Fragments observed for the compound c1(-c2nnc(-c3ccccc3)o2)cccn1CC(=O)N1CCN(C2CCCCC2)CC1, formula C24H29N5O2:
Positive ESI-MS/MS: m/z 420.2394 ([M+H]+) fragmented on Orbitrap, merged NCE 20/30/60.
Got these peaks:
55.0539 (2), 70.0647 (2), 80.0490 (2), 104.0490 (12), 131.0600 (57), 133.0757 (9), 169.1693 (3), 224.0819 (60), 252.0766 (100), 265.1196 (15), 308.1620 (23)
